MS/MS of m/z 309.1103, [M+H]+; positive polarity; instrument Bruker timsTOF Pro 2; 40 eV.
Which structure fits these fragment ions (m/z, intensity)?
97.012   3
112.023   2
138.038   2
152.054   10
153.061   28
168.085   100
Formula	C15H20N2OS2
Groups	amide; thiophene; thiazole
Smiles	CC(NC(=O)Cc1cccs1)c1nc(C(C)(C)C)cs1
